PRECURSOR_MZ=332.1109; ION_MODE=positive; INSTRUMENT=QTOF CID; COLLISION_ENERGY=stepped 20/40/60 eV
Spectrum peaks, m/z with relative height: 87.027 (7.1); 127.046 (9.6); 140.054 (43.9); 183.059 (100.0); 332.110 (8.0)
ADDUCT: [M+H]+
CANDIDATE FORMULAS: C13H21N3O3S2 (+3.6 ppm), C10H17ClF3N5O2 (+4.0 ppm), C13H15F6NO2 (+8.8 ppm); 64 CHNOPSFCl formulas within 10 ppm
FORMULA: C13H21N3O3S2
PRECURSOR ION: C13H22N3O3S2+
RDBE: 5
GROUPS: sulfone; urea; thiazole
SMILES: Cc1nc(CCNC(=O)N2CCS(=O)(=O)CC2C)sc1C
NAME: N-[2-(4,5-dimethyl-1,3-thiazol-2-yl)ethyl]-3-methyl-1,1-dioxo-1lambda6-thiomorpholine-4-carboxamide
